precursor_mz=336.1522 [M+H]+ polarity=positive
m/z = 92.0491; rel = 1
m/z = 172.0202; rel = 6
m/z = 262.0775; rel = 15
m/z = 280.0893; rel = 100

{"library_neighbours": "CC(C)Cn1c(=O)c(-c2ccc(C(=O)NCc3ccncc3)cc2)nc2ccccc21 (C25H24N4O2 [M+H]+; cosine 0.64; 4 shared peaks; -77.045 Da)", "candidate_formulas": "C19H23ClFNO (-0.9 ppm), C17H19F2N3O2 (+1.2 ppm), C12H22F5N3S (-1.6 ppm), C11H21N5O7 (+2.5 ppm), C16H27Cl2NO2 (+9.1 ppm); 46 CHNOPSFCl formulas within 10 ppm", "formula": "C17H19F2N3O2", "neutral_losses": "C4H8 (butene) to 280.0893", "smiles": "CC(C)(C)N(Cc1ccccn1)C(=O)c1ccc(OC(F)F)nc1", "name": "N-tert-butyl-6-(difluoromethoxy)-N-[(pyridin-2-yl)methyl]pyridine-3-carboxamide", "instrument": "Bruker timsTOF Pro 2", "collision_energy": "20 eV", "ccs": "178.1"}
